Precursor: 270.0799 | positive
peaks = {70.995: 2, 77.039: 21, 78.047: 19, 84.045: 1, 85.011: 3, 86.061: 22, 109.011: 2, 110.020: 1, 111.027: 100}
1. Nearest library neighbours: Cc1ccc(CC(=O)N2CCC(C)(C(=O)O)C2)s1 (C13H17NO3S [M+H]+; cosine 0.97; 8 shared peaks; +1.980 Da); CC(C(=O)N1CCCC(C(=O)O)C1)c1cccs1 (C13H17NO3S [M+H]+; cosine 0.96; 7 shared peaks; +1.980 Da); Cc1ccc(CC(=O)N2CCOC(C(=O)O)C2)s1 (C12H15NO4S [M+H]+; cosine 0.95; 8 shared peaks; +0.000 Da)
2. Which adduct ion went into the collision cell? [M+H]+
3. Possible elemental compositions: C12H15NO4S (+1.7 ppm), C9H13F2NO6 (+5.7 ppm), C9H14ClF2N3O2 (-6.1 ppm), C13H16FNS2 (+6.7 ppm); 23 CHNOPSFCl formulas within 10 ppm
4. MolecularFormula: C12H15NO4S
5. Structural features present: carboxylic acid; amide; morpholine; thiophene
6. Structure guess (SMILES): Cc1ccc(CC(=O)N2CCOCC2C(=O)O)s1
7. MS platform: Bruker timsTOF Pro 2
8. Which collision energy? 60 eV
9. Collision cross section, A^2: 158.4
